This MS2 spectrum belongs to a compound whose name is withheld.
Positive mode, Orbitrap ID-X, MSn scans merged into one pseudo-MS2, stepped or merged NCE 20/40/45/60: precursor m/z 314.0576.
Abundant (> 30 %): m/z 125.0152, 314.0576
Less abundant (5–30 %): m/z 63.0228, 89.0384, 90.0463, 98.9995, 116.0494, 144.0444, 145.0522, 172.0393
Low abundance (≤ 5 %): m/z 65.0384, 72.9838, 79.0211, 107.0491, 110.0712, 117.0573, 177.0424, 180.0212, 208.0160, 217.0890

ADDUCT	[M+H]+
FORMULA	C17H12ClNO3
SMILES	c1(Cl)ccc(COC(=O)c2cc(=O)[nH]c3ccccc23)cc1
NAME	4-chlorobenzyl 2-hydroxy-4-quinolinecarboxylate
